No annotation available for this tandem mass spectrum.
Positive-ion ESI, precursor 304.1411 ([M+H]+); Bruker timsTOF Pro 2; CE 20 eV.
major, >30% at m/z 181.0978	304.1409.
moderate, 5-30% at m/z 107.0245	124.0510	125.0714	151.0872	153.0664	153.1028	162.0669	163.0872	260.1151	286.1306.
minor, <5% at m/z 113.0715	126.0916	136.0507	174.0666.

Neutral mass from [M+H]+: 304.1411 - 1.0073 = 303.1338 Da.
Of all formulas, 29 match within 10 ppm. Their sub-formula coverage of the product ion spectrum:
C11H18FN5O4 -1.5 ppm, 95%
C14H17N5O3 +2.3 ppm, 100%
C12H22N3O4P -3.2 ppm, 95%
Scoring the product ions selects C14H17N5O3 (mass error +2.3 ppm, RDBE 9).
Consistent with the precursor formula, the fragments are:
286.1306 C14H16N5O2+, loss of water (H2O)
260.1151 C12H14N5O2+, loss of C2H4O
181.0978 C9H13N2O2+, loss of C5H5N3O
163.0872 C9H11N2O+, loss of C5H7N3O2
162.0669 C8H8N3O+, loss of C6H10N2O2
153.0664 C7H9N2O2+, loss of C7H9N3O
151.0872 C8H11N2O+, loss of C6H7N3O2
125.0714 C6H9N2O+, loss of C8H9N3O2
124.0510 C5H6N3O+, loss of C9H12N2O2
Substructures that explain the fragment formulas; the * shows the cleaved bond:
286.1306 *CC(NC(=O)c1cnccn1)C(C*)Oc1cnn(CC)c1
260.1151 *C(NC(=O)c1cnccn1)C(*)Oc1cnn(CC)c1
181.0978 *C1COCC1Oc1cnn(CC)c1
125.0714 *C(*)Oc1cnn(CC)c1
Final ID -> CCn1cc(OC2COCC2NC(=O)c2cnccn2)cn1 | C14H17N5O3
